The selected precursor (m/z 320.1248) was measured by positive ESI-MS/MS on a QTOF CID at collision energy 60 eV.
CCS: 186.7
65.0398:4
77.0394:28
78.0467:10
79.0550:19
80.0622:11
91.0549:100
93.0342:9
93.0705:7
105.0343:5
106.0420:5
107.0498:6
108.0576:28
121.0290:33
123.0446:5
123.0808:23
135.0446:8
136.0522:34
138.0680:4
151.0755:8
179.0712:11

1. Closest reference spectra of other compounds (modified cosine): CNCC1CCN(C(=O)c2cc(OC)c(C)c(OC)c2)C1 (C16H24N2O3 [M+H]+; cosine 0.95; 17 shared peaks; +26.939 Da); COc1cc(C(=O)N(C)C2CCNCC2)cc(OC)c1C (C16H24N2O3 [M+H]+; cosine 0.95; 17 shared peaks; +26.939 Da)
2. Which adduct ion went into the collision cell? [M+H]+
3. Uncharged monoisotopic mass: 319.1168
4. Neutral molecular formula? C15H17N3O5
5. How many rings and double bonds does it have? 9
6. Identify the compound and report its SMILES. c1(NC(=O)c2cc(OC)c(C)c(OC)c2)cnn(CC(=O)O)c1
7. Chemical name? 2-[4-(3,5-dimethoxy-4-methylbenzamido)-1H-pyrazol-1-yl]acetic acid
